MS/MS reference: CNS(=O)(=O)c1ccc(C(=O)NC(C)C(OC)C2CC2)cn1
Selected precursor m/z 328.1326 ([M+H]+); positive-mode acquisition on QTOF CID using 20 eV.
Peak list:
strong (>30%): 328.133 [C14H22N3O4S+] 296.107 [C13H18N3O3S+] 199.018 [C7H7N2O3S+]
medium (5-30%): 135.056 201.103 [C12H13N2O+]
weak (<5%): 81.070 [C6H9+] 190.087 [C11H12NO2+] 216.045 [C7H10N3O3S+]
CCS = 184.8
